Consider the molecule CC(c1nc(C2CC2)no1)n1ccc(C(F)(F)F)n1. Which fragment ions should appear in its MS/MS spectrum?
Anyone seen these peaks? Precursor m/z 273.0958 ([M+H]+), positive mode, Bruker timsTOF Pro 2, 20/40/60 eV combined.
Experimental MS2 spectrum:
mass/charge	163.0482	143.0420	117.0261	109.0765	273.0962	123.0357	137.0711	137.0327	95.0294	83.0605	96.0247
Abundance	100	65	36	12	9	8	6	5	4	4	3
ann	C6H6F3N2+	C6H5F2N2+	C4H3F2N2+	C6H9N2+	C11H12F3N4O+	C6H4FN2+	C7H9N2O+	C4H4F3N2+	-	C4H7N2+	-
CCS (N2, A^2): 154.5
